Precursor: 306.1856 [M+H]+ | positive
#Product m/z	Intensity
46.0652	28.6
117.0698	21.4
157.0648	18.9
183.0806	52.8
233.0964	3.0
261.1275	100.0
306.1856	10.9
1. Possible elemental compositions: C21H23NO (+1.2 ppm), C11H21F2N7O (+2.5 ppm), C13H27N3O3S (+3.3 ppm); 8 CHNOPSFCl formulas within 5 ppm
2. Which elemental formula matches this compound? C21H23NO
3. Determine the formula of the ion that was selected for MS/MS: C21H24NO+
4. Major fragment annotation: 261.1275 C19H17O+, 183.0806 C13H11O+, 157.0648 C11H9O+, 117.0698 C9H9+, 46.0652 C2H8N+
5. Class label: Benzenoids > Naphthalenes
6. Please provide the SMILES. CN(C)C(CCOc1cccc2ccccc12)c1ccccc1
7. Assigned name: Dapoxetine
8. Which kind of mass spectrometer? Orbitrap ID-X
9. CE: NCE 20
